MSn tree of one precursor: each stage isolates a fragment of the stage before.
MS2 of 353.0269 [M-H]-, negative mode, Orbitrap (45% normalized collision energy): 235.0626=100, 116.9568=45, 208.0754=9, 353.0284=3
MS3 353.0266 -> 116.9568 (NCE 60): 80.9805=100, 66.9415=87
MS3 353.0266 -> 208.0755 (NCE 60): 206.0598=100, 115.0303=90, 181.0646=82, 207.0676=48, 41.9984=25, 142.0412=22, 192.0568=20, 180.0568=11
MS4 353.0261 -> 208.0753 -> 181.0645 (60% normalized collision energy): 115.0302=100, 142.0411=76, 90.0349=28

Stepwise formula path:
C17H10ClN4OS- -(C13H8N4O)-> C4H2ClS-
C17H10ClN4OS- -(C5H2ClOS)-> C12H8N4- -(CHN)-> C11H7N3-
Formula	C17H11ClN4OS
Smiles	O=C(Nc1ccc(-c2nc3ccncc3[nH]2)cc1)c1cc(Cl)cs1
Name	4-chloro-N-(4-{3H-imidazo[4,5-c]pyridin-2-yl}phenyl)thiophene-2-carboxamide
